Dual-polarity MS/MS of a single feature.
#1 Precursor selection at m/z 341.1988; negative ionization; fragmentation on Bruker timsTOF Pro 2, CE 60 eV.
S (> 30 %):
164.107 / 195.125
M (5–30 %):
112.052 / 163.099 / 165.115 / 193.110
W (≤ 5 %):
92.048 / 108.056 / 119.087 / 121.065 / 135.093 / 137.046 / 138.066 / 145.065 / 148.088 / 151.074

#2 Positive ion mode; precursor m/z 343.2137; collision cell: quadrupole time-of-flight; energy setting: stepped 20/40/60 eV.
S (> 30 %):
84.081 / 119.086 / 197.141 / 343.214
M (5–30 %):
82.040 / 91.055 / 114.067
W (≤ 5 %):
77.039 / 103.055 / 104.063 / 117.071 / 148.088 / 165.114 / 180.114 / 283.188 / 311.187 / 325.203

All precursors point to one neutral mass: 342.2061 from 341.1988 as [M-H]-; 342.2064 from 343.2137 as [M+H]+.
What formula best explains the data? C19H26N4O2
Write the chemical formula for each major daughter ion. from the [M+H]+ precursor, 197.141 C9H17N4O+; 119.086 C9H11+; 114.067 C4H8N3O+; 84.081 C5H10N+; 82.040 C3H4N3+
Name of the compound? 2-(2,6-dimethylphenyl)-1-{2-[3-(methoxymethyl)-1H-1,2,4-triazol-5-yl]piperidin-1-yl}ethan-1-one
Report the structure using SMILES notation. COCc1n[nH]c(C2CCCCN2C(=O)Cc2c(C)cccc2C)n1
